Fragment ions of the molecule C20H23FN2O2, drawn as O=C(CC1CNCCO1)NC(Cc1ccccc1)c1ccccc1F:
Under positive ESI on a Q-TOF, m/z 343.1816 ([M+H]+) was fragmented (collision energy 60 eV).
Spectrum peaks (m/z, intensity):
{"peakList": [[77.039, 26, "C6H5+"], [84.045, 30, "C4H6NO+"], [86.060, 20, "C4H8NO+"], [101.039, 55, "C8H5+"], [103.054, 72, "C8H7+"], [121.045, 77, "C8H6F+"], [166.069, 20], [177.070, 15, "C14H9+"], [178.078, 100, "C14H10+"], [179.085, 71, "C14H11+"], [183.061, 54], [184.068, 58]]}
Collision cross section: 181.9
